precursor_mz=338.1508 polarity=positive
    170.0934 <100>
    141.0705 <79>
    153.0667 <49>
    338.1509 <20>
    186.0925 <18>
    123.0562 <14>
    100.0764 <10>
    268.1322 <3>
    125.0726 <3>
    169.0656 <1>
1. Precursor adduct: [M+H]+
2. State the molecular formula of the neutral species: C19H19N3O3
3. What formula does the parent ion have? C19H20N3O3+
4. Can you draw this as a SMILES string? O=C(Cc1cccc2ccccc12)NC1(c2ncon2)CCOCC1
5. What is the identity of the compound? 2-(naphthalen-1-yl)-N-[4-(1,2,4-oxadiazol-3-yl)oxan-4-yl]acetamide
6. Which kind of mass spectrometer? Bruker timsTOF Pro 2
7. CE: 20 eV
8. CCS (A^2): 171.4
